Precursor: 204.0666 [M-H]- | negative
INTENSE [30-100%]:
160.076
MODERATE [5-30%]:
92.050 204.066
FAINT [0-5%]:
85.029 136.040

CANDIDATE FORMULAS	C11H11NO3 (-0.1 ppm), C9H13F2NS (+1.0 ppm), C6H12ClN5O (+4.1 ppm); 4 CHNOPSFCl formulas within 5 ppm
FORMULA	C11H11NO3
FRAGMENTS	160.076 C10H10NO-, 92.050 C6H6N-
SMILES	c1(NC(=O)C2CC2)ccc(C(=O)O)cc1
NAME	4-[(cyclopropylcarbonyl)amino]benzoic acid
INSTRUMENT	Orbitrap ID-X
COLLISION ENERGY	NCE 30%
